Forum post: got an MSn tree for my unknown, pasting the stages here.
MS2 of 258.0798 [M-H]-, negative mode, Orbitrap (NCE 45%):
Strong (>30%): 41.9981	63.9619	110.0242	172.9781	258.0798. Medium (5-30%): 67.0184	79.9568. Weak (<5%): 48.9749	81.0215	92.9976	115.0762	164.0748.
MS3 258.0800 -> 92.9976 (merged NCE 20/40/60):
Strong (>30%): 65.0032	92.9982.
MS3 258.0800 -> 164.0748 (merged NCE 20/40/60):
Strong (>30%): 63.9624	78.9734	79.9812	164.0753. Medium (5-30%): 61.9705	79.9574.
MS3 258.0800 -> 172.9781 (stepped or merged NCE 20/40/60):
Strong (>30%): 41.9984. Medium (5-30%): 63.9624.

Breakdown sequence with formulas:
C11H16NO4S- -(C6H15NO2S)-> C5HO2-
C11H16NO4S- -(C5H2O2)-> C6H14NO2S-
C11H16NO4S- -(C6H13)-> C5H3NO4S-
formula	C11H17NO4S
smiles	CCC(CC)CS(=O)(=O)NC(=O)c1ccco1
